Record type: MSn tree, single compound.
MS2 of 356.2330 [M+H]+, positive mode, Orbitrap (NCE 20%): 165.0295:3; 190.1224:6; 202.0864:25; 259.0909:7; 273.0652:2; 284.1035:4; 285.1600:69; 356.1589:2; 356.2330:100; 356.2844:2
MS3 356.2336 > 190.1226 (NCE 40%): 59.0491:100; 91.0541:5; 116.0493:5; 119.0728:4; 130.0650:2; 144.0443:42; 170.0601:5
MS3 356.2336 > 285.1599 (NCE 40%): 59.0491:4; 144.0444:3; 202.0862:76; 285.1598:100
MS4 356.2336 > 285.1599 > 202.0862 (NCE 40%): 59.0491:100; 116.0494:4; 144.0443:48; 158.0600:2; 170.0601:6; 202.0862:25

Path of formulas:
C21H30N3O2+ -(C4H9N)-> C17H21N2O2+ -(C5H9N)-> C12H12NO2+
{"formula": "C21H29N3O2", "smiles": "c1(C(=O)N2CCCC2CN2CCCC2)cn(CCOC)c2ccccc12"}
